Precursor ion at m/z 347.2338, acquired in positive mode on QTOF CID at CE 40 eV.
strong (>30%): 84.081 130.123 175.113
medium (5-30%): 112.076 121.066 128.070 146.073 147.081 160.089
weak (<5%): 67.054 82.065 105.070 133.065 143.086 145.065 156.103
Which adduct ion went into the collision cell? [M+H]+. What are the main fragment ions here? 175.113 C12H15O+, 160.089 C11H12O+, 147.081 C10H11O+, 130.123 C7H16NO+, 84.081 C5H10N+. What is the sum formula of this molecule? C20H30N2O3. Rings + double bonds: 7. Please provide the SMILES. CCOCC1CCN(C(=O)NCC2CCCc3cc(OC)ccc32)C1.
